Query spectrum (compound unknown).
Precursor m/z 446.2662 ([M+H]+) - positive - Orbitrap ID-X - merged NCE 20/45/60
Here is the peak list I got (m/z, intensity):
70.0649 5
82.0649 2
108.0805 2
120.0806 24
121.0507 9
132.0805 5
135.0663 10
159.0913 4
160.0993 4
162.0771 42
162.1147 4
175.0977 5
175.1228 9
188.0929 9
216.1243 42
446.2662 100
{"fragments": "216.1243 C11H14N5+, 162.0771 C7H8N5+, 135.0663 C6H7N4+, 121.0507 C5H5N4+, 120.0806 C8H10N+", "formula": "C25H31N7O", "smiles": "O(CC#CCN1CCN(c2ccccc2)CC1)C1CCN(c2ccc3nnc(C)n3n2)CC1"}
